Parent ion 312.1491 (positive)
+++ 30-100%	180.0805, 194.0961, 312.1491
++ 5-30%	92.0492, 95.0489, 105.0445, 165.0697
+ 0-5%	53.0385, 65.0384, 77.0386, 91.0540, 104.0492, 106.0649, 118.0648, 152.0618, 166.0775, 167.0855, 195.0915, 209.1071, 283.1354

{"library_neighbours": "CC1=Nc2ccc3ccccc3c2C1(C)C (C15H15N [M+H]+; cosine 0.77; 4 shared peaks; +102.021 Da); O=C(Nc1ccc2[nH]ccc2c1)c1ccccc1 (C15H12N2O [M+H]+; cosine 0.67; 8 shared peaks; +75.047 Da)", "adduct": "[M+H]+", "neutral_mass": "311.1422", "formula": "C21H17N3", "smiles": "Cc1cccc(-c2nnc(-c3ccccc3)n2-c2ccccc2)c1", "instrument": "Orbitrap ID-X", "collision_energy": "NCE 60%"}
